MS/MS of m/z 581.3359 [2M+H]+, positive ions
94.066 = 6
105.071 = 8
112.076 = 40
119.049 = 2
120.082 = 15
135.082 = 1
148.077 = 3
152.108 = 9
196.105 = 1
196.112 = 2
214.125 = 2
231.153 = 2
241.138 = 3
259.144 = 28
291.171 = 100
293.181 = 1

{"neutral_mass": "290.1630", "formula": "C16H22N2O3", "smiles": "COCc1ccccc1CNC(=O)C1CC2OCCC2N1", "instrument": "Bruker timsTOF Pro 2", "collision_energy": "20/40/60 eV combined", "ccs": "232.7"}
